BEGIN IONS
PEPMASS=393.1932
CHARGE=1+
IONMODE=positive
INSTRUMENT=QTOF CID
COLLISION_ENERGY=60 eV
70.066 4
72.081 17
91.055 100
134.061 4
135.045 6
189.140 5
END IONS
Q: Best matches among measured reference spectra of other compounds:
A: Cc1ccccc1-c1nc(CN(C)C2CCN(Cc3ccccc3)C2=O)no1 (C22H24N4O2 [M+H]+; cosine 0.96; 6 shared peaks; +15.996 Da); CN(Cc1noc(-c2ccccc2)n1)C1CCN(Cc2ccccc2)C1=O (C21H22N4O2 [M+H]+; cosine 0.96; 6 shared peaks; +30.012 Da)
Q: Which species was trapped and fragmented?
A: [M+H]+
Q: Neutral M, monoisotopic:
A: 392.1848
Q: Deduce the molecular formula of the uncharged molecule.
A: C22H24N4O3
Q: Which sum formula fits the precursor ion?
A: C22H25N4O3+
Q: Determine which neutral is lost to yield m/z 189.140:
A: C10H8N2O3
Q: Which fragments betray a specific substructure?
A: 91.055 = benzyl/tropylium, 70.066 = pyrrolinium (proline/pyrrolidine immonium)
Q: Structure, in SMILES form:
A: COc1ccc(-c2nc(CN(C)C3CCN(Cc4ccccc4)C3=O)no2)cc1
